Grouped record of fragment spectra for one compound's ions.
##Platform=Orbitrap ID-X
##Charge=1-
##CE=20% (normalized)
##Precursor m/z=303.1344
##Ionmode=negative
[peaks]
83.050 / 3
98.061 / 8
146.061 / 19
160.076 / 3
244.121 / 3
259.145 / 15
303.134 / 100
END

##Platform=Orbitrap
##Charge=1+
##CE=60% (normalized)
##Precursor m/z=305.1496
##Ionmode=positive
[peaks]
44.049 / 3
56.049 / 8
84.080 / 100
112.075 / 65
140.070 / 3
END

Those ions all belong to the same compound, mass 304.1417 from 303.1344 as [M-H]-; 304.1423 from 305.1496 as [M+H]+.
{"formula": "C16H20N2O4", "fragments": "from the [M-H]- precursor, 259.145 C15H19N2O2-; 160.076 C10H10NO-; 146.061 C9H8NO-; 98.061 C5H8NO-", "smiles": "CN(Cc1ccc(C(=O)O)cc1)C(=O)CN1CCCCC1=O"}
